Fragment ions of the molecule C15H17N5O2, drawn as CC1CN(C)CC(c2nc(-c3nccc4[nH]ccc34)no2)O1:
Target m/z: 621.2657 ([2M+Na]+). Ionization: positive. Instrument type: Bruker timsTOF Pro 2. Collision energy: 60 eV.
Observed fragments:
strong (>30%): 322.1279
medium (5-30%): 181.0481 180.0813
